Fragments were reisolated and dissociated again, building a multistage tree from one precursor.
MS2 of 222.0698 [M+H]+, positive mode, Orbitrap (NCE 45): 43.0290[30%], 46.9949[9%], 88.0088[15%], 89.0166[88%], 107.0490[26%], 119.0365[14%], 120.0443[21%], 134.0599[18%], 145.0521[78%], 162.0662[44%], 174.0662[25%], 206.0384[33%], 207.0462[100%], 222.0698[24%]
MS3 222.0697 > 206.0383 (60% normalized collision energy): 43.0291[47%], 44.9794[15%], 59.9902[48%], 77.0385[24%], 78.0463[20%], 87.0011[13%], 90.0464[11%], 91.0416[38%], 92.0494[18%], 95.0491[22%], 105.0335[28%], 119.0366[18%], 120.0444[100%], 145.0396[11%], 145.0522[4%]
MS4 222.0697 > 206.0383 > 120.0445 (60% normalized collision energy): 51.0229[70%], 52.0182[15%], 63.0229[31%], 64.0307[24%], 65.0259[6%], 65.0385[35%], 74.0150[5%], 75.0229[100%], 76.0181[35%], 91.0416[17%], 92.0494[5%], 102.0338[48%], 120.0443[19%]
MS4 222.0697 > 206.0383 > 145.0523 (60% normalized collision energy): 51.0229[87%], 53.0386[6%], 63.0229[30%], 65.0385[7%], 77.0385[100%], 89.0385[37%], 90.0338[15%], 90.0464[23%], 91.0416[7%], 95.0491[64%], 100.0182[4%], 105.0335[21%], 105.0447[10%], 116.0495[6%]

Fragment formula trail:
C10H12N3OS+ -(CH4)-> C9H8N3OS+
State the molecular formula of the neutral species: C10H11N3OS. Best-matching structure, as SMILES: COc1ccccc1-c1nc(SC)n[nH]1.
